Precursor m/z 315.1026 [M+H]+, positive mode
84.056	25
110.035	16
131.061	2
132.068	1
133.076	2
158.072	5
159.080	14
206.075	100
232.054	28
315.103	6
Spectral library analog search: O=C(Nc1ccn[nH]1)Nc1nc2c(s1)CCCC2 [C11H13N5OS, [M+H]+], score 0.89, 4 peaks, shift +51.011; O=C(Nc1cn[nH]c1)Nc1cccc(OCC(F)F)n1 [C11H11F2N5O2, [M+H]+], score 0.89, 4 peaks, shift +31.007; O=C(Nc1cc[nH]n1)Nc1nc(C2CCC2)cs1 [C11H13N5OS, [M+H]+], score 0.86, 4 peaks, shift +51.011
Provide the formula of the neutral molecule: C14H14N6OS
Precursor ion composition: C14H15N6OS+
How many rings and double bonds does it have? 11
Translate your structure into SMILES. S(C)c1cnn(-c2ccccc2)c1NC(=O)Nc1cc[nH]n1
Instrument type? Bruker timsTOF Pro 2
Collision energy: 20 eV
CCS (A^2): 175.9
